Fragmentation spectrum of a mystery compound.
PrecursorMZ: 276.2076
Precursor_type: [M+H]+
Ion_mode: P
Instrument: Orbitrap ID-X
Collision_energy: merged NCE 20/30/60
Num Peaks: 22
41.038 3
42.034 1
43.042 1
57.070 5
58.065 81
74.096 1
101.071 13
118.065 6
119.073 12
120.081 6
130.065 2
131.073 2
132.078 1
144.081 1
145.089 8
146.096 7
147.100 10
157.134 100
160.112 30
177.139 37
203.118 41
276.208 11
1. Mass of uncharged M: 275.1998
2. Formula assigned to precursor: C16H26N3O+
3. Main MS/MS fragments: 203.118 C12H15N2O+, 177.139 C11H17N2+, 160.112 C11H14N+, 157.134 C8H17N2O+, 145.089 C10H11N+, 119.073 C8H9N+, 101.071 C4H9N2O+, 58.065 C3H8N+
4. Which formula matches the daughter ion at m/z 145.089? C10H11N+
5. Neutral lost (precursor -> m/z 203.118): C4H11N
6. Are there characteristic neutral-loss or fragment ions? 57.070 = butyl cation
7. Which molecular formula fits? C16H25N3O
8. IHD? 6
9. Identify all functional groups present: aniline nitrogen, urea, benzene ring
10. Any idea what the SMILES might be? CCC(C)NC(=O)NCC(C)N1CCc2ccccc21
